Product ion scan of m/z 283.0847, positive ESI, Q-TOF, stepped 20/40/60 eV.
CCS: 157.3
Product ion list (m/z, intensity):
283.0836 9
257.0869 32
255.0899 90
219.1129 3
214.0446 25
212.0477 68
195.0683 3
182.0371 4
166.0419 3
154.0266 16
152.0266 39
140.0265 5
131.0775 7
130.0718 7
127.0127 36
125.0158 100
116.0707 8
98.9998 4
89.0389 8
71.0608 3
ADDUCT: [M+H]+
FORMULA: C13H15ClN2O3
SMILES: COC(=O)CN1CCNC(=O)C1c1ccccc1Cl
NAME: methyl 2-[2-(2-chlorophenyl)-3-oxopiperazin-1-yl]acetate
